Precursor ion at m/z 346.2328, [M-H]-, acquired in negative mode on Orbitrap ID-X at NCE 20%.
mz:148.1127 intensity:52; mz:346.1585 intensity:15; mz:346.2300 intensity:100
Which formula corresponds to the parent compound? C20H33N3S. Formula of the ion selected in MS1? C20H32N3S-. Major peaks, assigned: 148.1127 C10H14N-. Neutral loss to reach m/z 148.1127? C10H18N2S. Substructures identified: secondary amine; aniline nitrogen; benzene ring; piperidine. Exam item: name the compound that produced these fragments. N-(4-butylphenyl)-N'-(2,2,6,6-tetramethyl-4-piperidinyl)thiourea. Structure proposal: CCCCc1ccc(NC(=S)NC2CC(C)(C)NC(C)(C)C2)cc1.
